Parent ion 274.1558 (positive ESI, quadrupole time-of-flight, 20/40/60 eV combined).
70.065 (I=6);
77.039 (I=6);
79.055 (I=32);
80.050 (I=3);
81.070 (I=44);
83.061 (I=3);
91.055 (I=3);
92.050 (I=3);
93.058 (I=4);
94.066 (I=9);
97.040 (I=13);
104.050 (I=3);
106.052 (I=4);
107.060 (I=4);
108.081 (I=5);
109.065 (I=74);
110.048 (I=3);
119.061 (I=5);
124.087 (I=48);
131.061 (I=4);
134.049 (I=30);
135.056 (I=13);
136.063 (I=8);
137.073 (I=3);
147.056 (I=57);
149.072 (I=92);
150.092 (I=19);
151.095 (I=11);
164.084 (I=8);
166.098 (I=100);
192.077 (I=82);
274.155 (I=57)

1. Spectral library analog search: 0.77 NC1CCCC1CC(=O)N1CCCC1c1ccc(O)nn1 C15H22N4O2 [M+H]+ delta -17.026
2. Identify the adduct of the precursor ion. [M+H-H2O]+
3. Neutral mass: 291.1583
4. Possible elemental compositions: C15H21N3O3 (+2.7 ppm), C13H26NO4P (-2.9 ppm), C15H21F4N (-6.6 ppm), C10H21F4N3O2 (+7.2 ppm), C8H18FN9O2 (+8.0 ppm); 15 CHNOPSFCl formulas within 10 ppm
5. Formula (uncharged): C15H21N3O3
6. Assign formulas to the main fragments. 192.077 C9H10N3O2+; 166.098 C8H12N3O+; 149.072 C8H9N2O+
7. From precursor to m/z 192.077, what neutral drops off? C6H10
8. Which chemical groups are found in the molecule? amide, alcohol, pyrrolidine
9. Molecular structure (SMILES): CC(O)(CC(=O)N1CCCC1c1ccc(O)nn1)C1CC1
10. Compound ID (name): 3-cyclopropyl-3-hydroxy-1-[2-(6-hydroxypyridazin-3-yl)pyrrolidin-1-yl]butan-1-one
